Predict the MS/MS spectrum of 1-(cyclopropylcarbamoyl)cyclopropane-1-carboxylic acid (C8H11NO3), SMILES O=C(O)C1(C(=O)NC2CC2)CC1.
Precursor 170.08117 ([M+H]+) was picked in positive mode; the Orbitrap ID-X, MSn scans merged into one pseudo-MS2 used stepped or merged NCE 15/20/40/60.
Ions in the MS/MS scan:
41.03852/15
43.01778/15
53.00209/30
56.04937/8
58.06500/88
84.04429/12
95.01264/41
113.02329/100
124.07563/10
152.07064/56
170.08152/28
